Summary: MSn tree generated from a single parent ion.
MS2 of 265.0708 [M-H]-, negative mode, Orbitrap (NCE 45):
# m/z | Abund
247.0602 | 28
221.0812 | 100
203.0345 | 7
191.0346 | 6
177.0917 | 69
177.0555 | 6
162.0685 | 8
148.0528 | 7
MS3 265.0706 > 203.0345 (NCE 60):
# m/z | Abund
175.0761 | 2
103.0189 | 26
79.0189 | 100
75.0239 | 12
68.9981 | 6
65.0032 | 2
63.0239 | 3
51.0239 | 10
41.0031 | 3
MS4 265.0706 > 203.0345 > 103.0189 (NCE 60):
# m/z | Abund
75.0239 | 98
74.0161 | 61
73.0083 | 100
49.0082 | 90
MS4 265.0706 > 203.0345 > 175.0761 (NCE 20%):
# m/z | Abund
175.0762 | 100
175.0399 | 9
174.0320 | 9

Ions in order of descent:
C13H13O6- -(C2H6O2)-> C11H7O4- -(C4H4O3)-> C7H3O-
formula: C13H14O6
class: Benzenoids > Benzene and substituted derivatives > Benzoic acids and derivatives
smiles: Cc1c(O)c(C(=O)O)c(O)c2c1C(C)C(C)OC2=O
name: Dihydrocitrinone
main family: Trichocomaceae
